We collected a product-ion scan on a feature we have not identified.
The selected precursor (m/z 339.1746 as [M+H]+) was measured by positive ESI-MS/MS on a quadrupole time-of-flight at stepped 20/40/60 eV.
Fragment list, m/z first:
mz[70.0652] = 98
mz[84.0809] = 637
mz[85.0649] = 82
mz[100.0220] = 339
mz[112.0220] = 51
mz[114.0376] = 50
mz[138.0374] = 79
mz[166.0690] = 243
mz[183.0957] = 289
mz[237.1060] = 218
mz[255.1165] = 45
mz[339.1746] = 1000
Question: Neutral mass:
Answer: 338.1664
Question: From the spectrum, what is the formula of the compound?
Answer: C17H26N2O3S
Question: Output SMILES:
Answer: Cc1csc(C2CCCCN2C(=O)CCOCC2CCCO2)n1
Question: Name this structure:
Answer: 1-[2-(4-methyl-1,3-thiazol-2-yl)piperidin-1-yl]-3-[(oxolan-2-yl)methoxy]propan-1-one
